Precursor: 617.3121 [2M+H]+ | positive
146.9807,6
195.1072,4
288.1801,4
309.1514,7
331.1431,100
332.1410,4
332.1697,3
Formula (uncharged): C16H21FN2O3
What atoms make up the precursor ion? C32H43F2N4O6+
Which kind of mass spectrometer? Bruker timsTOF Pro 2
Which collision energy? 60 eV
CCS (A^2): 244.1
